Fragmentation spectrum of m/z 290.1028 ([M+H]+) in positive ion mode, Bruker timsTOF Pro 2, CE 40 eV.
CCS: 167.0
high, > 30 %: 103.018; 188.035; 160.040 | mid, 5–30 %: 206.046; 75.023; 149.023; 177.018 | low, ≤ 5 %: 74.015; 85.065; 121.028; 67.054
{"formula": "C15H15NO5", "smiles": "CN1C(=O)c2ccc(C(=O)OCC3(C)COC3)cc2C1=O"}
